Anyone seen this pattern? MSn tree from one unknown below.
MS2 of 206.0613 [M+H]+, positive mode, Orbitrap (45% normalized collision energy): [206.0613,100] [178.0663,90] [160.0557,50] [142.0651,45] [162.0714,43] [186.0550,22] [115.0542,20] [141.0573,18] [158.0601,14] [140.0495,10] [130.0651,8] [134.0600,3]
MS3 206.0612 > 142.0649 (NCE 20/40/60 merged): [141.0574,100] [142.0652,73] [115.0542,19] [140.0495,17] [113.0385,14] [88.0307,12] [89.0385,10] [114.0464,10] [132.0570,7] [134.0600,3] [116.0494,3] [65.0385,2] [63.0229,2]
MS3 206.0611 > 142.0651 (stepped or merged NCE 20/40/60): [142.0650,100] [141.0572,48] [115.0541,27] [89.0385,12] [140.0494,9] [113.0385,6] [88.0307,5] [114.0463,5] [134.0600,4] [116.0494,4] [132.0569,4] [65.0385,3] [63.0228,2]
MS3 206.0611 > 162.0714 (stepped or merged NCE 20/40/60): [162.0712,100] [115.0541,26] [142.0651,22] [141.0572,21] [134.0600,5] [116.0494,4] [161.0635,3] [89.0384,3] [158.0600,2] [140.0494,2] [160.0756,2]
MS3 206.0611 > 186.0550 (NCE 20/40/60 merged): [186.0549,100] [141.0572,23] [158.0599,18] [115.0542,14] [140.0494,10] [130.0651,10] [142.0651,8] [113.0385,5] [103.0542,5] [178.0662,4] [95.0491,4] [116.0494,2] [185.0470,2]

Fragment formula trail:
C11H9FNO2+ -(CHFO2)-> C10H8N+
C11H9FNO2+ -(CHFO2)-> C10H8N+
C11H9FNO2+ -(CO2)-> C10H9FN+
C11H9FNO2+ -(FH)-> C11H8NO2+
FORMULA	C11H8FNO2
SMILES	Cc1cc(F)c2ncc(C(=O)O)cc2c1
NAME	8-fluoro-6-methylquinoline-3-carboxylic acid
